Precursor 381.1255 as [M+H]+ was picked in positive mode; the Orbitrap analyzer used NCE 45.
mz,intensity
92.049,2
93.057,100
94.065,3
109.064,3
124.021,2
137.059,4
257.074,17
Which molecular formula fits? C21H20N2O3S
Can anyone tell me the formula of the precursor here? C21H21N2O3S+
Substructure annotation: amide, methoxy, thioether, benzene ring, pyridine
Molecular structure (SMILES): COc1ccc(OCC(=O)Nc2ccc(SCc3cccnc3)cc2)cc1
